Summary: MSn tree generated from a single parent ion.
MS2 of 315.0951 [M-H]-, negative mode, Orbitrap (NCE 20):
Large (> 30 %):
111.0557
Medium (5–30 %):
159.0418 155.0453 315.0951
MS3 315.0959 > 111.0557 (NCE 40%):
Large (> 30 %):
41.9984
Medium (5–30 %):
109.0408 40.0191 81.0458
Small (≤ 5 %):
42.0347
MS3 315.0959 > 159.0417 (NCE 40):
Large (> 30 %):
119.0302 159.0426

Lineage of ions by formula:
C14H14F3N2O3- -(C9H7F3O2)-> C5H7N2O-
C14H14F3N2O3- -(C6H8N2O3)-> C8H6F3-
What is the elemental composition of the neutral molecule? C14H15F3N2O3. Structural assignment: c1cccc(C(F)(F)F)c1CN1CCNC(=O)C1CC(=O)O. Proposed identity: {3-oxo-1-[2-(trifluoromethyl)benzyl]piperazin-2-yl}acetic acid.
